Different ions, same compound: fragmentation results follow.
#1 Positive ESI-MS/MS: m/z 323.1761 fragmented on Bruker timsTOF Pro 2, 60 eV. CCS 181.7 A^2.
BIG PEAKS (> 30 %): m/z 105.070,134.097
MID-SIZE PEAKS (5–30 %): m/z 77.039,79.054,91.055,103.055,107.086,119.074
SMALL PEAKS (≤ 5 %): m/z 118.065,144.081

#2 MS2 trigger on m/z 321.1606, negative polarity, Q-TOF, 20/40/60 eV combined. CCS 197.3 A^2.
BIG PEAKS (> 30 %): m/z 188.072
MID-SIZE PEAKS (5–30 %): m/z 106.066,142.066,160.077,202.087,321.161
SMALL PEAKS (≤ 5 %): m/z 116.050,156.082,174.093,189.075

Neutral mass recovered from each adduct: 322.1688 from 323.1761 as [M+H]+; 322.1679 from 321.1606 as [M-H]-.
{"formula": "C20H22N2O2", "fragments": "from the [M-H]- precursor, 202.087 C12H12NO2-, 188.072 C11H10NO2-, 160.077 C10H10NO-, 142.066 C10H8N-, 106.066 C7H8N-", "smiles": "Cc1ccccc1NC(=O)C1CC(=O)N(c2cccc(C)c2C)C1"}
